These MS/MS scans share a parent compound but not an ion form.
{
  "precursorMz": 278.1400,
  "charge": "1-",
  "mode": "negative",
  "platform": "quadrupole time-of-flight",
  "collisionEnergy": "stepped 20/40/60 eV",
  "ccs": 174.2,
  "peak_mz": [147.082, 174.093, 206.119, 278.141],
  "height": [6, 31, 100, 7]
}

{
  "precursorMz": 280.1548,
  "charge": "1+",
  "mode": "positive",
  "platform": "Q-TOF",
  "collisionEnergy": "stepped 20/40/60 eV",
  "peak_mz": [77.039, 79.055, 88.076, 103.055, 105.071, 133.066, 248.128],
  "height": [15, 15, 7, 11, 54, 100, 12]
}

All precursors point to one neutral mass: 279.1473 from 278.1400 as [M-H]-, 279.1475 from 280.1548 as [M+H]+.
What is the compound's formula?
C15H21NO4
Major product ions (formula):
from the [M-H]- precursor, 206.119 C12H16NO2-; 174.093 C11H12NO-; 147.082 C10H11O-
Identified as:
3-[1-(3,5-dimethylphenyl)-N-(2-methoxyethyl)formamido]propanoic acid
Please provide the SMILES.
COCCN(CCC(=O)O)C(=O)c1cc(C)cc(C)c1
